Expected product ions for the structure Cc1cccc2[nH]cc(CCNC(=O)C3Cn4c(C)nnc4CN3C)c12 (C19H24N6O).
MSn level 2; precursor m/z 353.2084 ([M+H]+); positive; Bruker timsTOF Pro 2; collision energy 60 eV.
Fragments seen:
82.0662 (0.10),
84.0568 (0.15),
96.0567 (0.15),
97.0642 (0.06),
110.0721 (0.36),
115.0549 (0.08),
117.0582 (0.06),
131.0862 (0.08),
134.0720 (0.09),
142.0657 (0.09),
143.0736 (1.00),
149.0836 (0.06),
151.0987 (0.45),
156.0811 (0.06),
157.0888 (0.11),
158.0975 (0.84)
